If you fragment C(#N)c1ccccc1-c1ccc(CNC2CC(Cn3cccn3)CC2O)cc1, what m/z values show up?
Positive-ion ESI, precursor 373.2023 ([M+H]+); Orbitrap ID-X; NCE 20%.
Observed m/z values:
69.0442:15[C3H5N2+] 147.0912:29[C9H11N2+] 165.1018:13[C9H13N2O+] 192.0804:44[C14H10N+] 287.1544:48[C20H19N2+] 305.1650:46[C20H21N2O+] 355.1913:100[C23H23N4+] 373.2019:51[C23H25N4O+]
